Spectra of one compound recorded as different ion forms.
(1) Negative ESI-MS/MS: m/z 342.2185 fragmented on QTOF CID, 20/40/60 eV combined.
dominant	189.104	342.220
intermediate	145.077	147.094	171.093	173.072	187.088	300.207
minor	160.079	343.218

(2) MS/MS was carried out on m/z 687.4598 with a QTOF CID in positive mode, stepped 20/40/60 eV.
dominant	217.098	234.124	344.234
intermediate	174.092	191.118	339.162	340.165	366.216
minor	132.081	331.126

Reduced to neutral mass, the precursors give 343.2258 from 342.2185 as [M-H]-, 343.2263 from 687.4598 as [2M+H]+.
{"formula": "C20H29N3O2", "fragments": "from the [M-H]- precursor, 300.207 C18H26N3O-, 189.104 C11H13N2O-, 187.088 C11H11N2O-, 173.072 C10H9N2O-, 147.094 C9H11N2-", "smiles": "CC(=O)Nc1cccc2c1CCN(C(=O)NC1CCCCCCC1)C2"}
